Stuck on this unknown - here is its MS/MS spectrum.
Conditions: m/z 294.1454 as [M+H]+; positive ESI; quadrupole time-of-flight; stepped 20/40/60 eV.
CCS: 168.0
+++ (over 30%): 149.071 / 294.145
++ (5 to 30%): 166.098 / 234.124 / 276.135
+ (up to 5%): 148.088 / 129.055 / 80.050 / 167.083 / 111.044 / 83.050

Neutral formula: C14H19N3O4. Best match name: 2-[3-(5-cyclopropyl-1-methyl-1H-pyrazole-3-amido)oxolan-3-yl]acetic acid. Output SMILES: Cn1nc(C(=O)NC2(CC(=O)O)CCOC2)cc1C1CC1.
